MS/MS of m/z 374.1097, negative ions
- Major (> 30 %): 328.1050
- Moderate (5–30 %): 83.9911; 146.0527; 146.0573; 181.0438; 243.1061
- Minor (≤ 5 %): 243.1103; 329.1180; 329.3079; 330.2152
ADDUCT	[M+HCOO]-
NEUTRAL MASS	329.1122
CANDIDATE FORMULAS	C13H17F2N5OS (-2.1 ppm), C13H23ClF2NO2P (-2.4 ppm), C13H20FN5S2 (-8.9 ppm), C18H19NO3S (+8.9 ppm); 54 CHNOPSFCl formulas within 10 ppm
FORMULA	C13H17F2N5OS
FRAGMENTS	328.1050 C13H16F2N5OS-; 243.1061 C10H13F2N4O-; 181.0438 C8H9N2OS-
SMILES	CCC(C)(NC(=O)Nc1cnn(CC(F)F)c1)c1nccs1
INSTRUMENT	Bruker timsTOF Pro 2
COLLISION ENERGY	20 eV
CCS	186.7
